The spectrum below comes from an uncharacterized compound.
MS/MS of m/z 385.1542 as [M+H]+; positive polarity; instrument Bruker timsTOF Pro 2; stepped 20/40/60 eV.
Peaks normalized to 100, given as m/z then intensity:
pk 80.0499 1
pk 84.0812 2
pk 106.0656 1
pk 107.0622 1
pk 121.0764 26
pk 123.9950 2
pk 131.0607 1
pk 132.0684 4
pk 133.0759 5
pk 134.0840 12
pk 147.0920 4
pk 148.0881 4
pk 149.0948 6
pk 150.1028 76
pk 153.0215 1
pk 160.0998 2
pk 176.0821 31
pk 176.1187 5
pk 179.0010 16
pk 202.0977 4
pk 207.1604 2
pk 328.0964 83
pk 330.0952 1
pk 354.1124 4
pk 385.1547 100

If [M+H]+ is correct, the neutral compound is 385.1542 - 1.0073 = 384.1469 Da.
Of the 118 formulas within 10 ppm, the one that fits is C19H21ClN6O (+1.0 ppm, RDBE 12).
Can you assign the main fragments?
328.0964 C16H15ClN5O+, loss of C3H7N
179.0010 C8H4ClN2O+, loss of C11H18N4
176.0821 C9H10N3O+, loss of C10H12ClN3
150.1028 C8H12N3+, loss of C11H10ClN3O
121.0764 C7H9N2+, loss of C12H13ClN4O
Which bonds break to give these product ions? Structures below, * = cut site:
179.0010 *C(=O)c1n[nH]c2ccc(Cl)cc12
Compound: CN1CCN(c2cc(CNC(=O)c3n[nH]c4ccc(Cl)cc34)ccn2)CC1; Formula: C19H21ClN6O
